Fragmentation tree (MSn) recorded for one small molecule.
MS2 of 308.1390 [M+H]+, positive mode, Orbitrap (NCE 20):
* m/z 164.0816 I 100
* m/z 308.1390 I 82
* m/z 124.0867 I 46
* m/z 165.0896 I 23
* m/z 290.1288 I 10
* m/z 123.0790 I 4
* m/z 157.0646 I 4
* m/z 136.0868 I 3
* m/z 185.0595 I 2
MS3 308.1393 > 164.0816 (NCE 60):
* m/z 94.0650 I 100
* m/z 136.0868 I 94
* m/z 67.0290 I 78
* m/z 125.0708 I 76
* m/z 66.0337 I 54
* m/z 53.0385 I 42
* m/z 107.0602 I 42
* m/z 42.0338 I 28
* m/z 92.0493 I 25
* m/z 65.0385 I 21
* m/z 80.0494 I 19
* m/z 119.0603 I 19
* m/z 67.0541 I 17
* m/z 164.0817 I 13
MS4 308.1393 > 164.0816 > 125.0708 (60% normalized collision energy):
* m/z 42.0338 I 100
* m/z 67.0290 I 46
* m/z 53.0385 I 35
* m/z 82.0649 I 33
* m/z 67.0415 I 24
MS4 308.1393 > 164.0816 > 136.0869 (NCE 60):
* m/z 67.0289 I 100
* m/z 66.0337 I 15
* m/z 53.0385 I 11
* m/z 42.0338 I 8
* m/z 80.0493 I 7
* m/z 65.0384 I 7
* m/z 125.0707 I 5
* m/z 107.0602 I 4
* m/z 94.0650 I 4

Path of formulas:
C18H18N3O2+ -(C10H8O)-> C8H10N3O+ -(C2HN)-> C6H9N2O+
C18H18N3O2+ -(C10H8O)-> C8H10N3O+ -(CO)-> C7H10N3+
- Which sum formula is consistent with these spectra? C18H17N3O2
- Structure, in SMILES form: Cc1cc(C)nc(NC(=O)COc2ccc3ccccc3c2)n1
